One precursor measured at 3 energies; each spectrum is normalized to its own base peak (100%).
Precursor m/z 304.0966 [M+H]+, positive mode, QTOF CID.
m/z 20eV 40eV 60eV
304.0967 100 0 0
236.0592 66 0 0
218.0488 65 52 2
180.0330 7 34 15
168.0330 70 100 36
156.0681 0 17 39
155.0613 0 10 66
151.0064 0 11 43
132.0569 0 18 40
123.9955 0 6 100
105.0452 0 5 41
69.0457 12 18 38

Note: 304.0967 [C14H15ClN5O+] is the top peak at low CE, replaced by 123.9955 [C6H3ClN+] once the energy is high.
FRAGMENTS: 236.0592 C11H11ClN3O+; 218.0488 C11H9ClN3+; 180.0330 C8H7ClN3+; 168.0330 C7H7ClN3+; 151.0064 C7H4ClN2+; 123.9955 C6H3ClN+; 105.0452 C6H5N2+; 69.0457 C3H5N2+
FORMULA: C14H14ClN5O
SMILES: Cc1nc(NC2CC(O)C2n2cccn2)c(Cl)cc1C#N
NAME: 5-chloro-6-{[(1S,2R,3R)-3-hydroxy-2-(1H-pyrazol-1-yl)cyclobutyl]amino}-2-methylpyridine-3-carbonitrile
